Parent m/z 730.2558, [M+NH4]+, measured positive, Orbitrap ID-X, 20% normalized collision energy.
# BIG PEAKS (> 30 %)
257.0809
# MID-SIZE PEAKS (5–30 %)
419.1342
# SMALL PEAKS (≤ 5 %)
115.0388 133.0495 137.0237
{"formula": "C32H40O18", "np_class": "Shikimates and Phenylpropanoids / Flavonoids / Flavanones", "groups": "ketone, alcohol, glycoside, benzene ring", "smiles": "O=C1CC(c2ccc(OC3OC(CO)C(O)C(O)C3OC3OCC(O)(CO)C3O)cc2)Oc2cc(OC3OC(CO)C(O)C(O)C3O)ccc21", "name": "Glucoquiritin apioside"}
